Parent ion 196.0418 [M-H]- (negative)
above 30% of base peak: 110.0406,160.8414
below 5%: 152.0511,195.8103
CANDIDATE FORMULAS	C9H8FNO3 (+1.3 ppm), C6H13Cl2N3 (+2.2 ppm), C5H7N7S (+3.6 ppm); 5 CHNOPSFCl formulas within 5 ppm
FORMULA	C9H8FNO3
FRAGMENTS	152.0511 C8H7FNO-; 110.0406 C6H5FN-
SMILES	CC(=O)Nc1cccc(F)c1C(=O)O
NAME	2-acetamido-6-fluorobenzoic acid
INSTRUMENT	Orbitrap ID-X
COLLISION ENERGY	NCE 30
